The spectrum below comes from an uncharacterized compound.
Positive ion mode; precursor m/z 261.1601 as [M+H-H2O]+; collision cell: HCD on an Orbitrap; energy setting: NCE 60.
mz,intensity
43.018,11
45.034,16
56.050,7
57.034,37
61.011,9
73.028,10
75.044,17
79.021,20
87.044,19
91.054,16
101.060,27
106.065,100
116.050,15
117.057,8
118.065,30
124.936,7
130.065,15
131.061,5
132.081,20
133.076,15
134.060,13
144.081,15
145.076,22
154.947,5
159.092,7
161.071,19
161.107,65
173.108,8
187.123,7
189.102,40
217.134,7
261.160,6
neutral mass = 278.1630
precursor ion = C15H21N2O2+
fragments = 189.102 C11H13N2O+; 161.107 C10H13N2+; 145.076 C9H9N2+; 132.081 C9H10N+; 118.065 C8H8N+; 106.065 C7H8N+; 101.060 C5H9O2+; 57.034 C3H5O+
formula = C15H22N2O3
rdbe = 6
groups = amide; secondary amine; benzene ring
smiles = CCNCc1ccccc1NC(=O)C1OCCOC1C
